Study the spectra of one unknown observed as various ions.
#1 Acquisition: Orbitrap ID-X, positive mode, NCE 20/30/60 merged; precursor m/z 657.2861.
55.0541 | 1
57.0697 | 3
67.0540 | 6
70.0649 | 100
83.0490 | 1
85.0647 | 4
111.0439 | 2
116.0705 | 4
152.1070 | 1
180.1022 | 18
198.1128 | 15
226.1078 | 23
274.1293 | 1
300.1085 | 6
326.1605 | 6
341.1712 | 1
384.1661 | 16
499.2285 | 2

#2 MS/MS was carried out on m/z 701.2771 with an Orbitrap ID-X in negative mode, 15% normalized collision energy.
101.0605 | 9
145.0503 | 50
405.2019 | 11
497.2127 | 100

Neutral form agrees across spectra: 656.2788 from 657.2861 as [M+H]+; 656.2789 from 701.2771 as [M+HCOO]-.
FORMULA: C30H44N2O14
FRAGMENTS: from the [M+HCOO]- precursor, 497.2127 C23H33N2O10-; 405.2019 C21H29N2O6-; 145.0503 C6H9O4-; 101.0605 C5H9O2-
SMILES: O=C(OCOC(=O)C1CCCN1C(=O)CCCCC(=O)N1CCCC1C(=O)OCOC(=O)OC1CCOCC1)OC1CCOCC1
NAME: amyloid P-IN-1
